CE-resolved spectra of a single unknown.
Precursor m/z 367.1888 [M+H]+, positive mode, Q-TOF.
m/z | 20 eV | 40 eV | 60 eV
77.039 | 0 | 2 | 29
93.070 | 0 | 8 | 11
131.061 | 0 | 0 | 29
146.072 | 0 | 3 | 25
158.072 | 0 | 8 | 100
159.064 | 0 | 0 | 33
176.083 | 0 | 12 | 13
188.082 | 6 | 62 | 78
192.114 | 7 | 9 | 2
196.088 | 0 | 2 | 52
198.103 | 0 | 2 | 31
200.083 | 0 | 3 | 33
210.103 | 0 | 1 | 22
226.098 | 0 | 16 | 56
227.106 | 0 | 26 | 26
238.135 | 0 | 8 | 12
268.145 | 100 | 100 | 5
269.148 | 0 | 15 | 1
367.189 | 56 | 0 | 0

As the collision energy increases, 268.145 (C16H18N3O+) gives way to 158.072 (C9H8N3+) as the dominant ion.
1. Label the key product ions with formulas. 268.145 C16H18N3O+; 238.135 C15H16N3+; 226.098 C13H12N3O+; 210.103 C13H12N3+; 200.083 C11H10N3O+; 198.103 C12H12N3+; 196.088 C12H10N3+; 188.082 C10H10N3O+
2. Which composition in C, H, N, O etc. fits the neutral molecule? C19H22N6O2
3. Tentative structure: Cn1c(C2C(C3CC3)CCN2c2nc3c(cc2C#N)CCOC3)n[nH]c1=O
